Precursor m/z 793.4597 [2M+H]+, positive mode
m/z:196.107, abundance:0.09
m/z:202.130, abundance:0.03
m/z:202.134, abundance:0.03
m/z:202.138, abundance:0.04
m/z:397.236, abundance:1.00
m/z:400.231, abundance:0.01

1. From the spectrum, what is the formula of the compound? C21H28N6O2
2. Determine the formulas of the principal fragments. 397.236 C21H29N6O2+; 202.134 C12H16N3+; 196.107 C9H14N3O2+
3. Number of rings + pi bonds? 11
4. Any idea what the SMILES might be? COCCn1nc(C)c(NC(=O)N2CCC(c3c[nH]c4ncccc34)CC2)c1C
5. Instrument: Bruker timsTOF Pro 2
6. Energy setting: 40 eV
7. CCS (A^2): 283.2
